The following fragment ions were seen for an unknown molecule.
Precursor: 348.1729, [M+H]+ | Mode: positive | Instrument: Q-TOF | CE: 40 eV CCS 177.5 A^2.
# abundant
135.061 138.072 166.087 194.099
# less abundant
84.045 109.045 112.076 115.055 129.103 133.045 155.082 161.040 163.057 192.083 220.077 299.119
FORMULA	C18H22FN3O3
SMILES	CN1C(=O)CC(C(=O)NC2CCNC(=O)CC2)C1c1ccc(F)cc1
